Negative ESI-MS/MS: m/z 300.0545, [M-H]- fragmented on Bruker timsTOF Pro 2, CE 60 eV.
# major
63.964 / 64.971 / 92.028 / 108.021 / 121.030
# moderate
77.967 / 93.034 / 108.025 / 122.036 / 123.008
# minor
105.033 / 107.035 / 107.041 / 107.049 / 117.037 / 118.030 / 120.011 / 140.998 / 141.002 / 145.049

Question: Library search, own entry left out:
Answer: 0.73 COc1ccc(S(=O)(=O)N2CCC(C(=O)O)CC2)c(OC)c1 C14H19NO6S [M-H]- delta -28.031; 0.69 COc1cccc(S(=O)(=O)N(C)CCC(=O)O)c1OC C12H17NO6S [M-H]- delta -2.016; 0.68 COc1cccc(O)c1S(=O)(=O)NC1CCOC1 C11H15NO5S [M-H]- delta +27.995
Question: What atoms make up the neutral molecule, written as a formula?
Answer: C12H15NO6S
Question: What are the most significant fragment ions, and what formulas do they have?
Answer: 121.030 C7H5O2-; 92.028 C6H4O-; 64.971 HO2S-
Question: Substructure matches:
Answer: carboxylic acid, methoxy, sulfonamide, benzene ring
Question: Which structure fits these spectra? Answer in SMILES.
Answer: COc1ccc(S(=O)(=O)N2CC(C(=O)O)C2)c(OC)c1
